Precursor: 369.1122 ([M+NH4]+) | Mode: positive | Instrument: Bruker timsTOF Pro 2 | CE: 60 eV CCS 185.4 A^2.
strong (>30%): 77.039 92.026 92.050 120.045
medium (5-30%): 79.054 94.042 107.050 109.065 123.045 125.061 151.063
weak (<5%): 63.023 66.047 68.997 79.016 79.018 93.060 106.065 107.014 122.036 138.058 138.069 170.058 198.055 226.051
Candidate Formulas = C9H23ClN3O5PS (-0.2 ppm), C16H17NO6S (+2.0 ppm), C9H12ClF2N9O2 (+3.8 ppm), C11H24Cl2NO5P (+4.2 ppm), C11H21ClF3N3S2 (-9.6 ppm); 105 CHNOPSFCl formulas within 10 ppm
Formula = C16H17NO6S
Diagnostic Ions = 77.039 = phenyl
Rdbe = 9
Smiles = COC(=O)c1cccc(NS(=O)(=O)c2cc(OC)ccc2OC)c1
